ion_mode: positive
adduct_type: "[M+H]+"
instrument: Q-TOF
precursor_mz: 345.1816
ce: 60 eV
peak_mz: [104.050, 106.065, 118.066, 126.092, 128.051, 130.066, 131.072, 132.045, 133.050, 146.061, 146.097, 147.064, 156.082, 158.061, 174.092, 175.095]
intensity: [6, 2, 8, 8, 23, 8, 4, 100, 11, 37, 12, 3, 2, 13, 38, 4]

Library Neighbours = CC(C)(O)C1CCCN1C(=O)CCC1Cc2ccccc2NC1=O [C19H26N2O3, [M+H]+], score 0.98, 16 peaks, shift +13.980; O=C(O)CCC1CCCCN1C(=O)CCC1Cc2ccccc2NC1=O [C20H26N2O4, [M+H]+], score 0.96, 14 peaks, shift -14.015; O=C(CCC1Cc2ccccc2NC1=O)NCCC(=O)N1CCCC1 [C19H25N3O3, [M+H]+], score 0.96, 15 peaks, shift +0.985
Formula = C19H24N2O4
Fragments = 174.092 C11H12NO+, 158.061 C10H8NO+, 146.061 C9H8NO+, 132.045 C8H6NO+, 128.051 C9H6N+
Smiles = O=C(O)CC1CCCN(C(=O)CCC2Cc3ccccc3NC2=O)C1
Name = 2-{1-[3-(2-oxo-1,2,3,4-tetrahydroquinolin-3-yl)propanoyl]piperidin-3-yl}acetic acid
